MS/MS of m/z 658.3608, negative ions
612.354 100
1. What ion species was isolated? [M+HCOO]-
2. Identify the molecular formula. C36H47N5O4
3. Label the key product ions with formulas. 612.354 C36H46N5O4-
4. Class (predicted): Amino acids, peptides, and analogues
5. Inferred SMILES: n1cccc(CN2CCN(CC(O)CC(Cc3ccccc3)C(=O)NC3c4ccccc4CC3O)C(C(=O)NC(C)(C)C)C2)c1
6. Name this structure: indinavir
7. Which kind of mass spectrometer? Orbitrap ID-X
8. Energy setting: 15% (normalized)
